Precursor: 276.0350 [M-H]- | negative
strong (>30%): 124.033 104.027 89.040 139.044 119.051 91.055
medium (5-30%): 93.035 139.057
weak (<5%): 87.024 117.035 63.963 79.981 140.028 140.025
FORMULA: C10H12FNO5S
FRAGMENTS: 124.033 C7H5FO-, 119.051 C8H7O-, 104.027 C7H4O-, 91.055 C7H7-, 89.040 C7H5-
SMILES: COc1ccc(S(=O)(=O)NCC(=O)O)c(C)c1F
INSTRUMENT: Bruker timsTOF Pro 2
COLLISION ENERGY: 60 eV
CCS: 157.3
